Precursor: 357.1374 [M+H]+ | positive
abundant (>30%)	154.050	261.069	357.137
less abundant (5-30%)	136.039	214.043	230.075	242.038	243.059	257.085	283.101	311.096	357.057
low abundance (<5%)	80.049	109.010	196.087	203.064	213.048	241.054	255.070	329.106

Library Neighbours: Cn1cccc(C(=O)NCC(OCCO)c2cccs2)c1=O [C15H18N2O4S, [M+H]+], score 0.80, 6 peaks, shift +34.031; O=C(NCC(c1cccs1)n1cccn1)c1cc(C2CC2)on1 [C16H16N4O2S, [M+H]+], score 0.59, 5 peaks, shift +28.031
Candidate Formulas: C16H22FN2O4P (0.0 ppm), C10H24N6O4S2 (+0.2 ppm), C18H20N4O2S (-1.6 ppm), C26H16N2 (-3.4 ppm), C10H19ClF2N8O2 (+3.8 ppm); 40 CHNOPSFCl formulas within 5 ppm
Formula: C18H20N4O2S
Fragments: 311.096 C16H15N4OS+; 283.101 C15H15N4S+; 257.085 C13H13N4S+
Instrument: Orbitrap ID-X
Collision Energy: NCE 20/30/45/60 merged
